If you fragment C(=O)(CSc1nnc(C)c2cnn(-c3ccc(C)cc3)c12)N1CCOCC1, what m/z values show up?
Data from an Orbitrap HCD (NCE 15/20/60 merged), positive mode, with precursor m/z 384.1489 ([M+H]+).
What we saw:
297.0803 100 C15H13N4OS+
269.0858 37 C14H13N4S+
135.0262 6
150.0372 4
201.0482 3
236.1058 3
237.1136 2
210.1028 2
